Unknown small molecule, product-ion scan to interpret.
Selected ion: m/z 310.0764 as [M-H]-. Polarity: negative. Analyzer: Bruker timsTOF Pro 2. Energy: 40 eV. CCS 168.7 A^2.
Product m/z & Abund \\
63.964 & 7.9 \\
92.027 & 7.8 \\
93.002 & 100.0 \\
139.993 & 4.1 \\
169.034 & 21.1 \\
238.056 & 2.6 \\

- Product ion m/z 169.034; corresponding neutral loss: C6H7NO3
- Formula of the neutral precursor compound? C14H17NO5S
- Which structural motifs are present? carboxylic acid, amide, sulfone, benzene ring
- Translate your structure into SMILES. CCS(=O)(=O)c1cccc(C(=O)NC2CC(C(=O)O)C2)c1
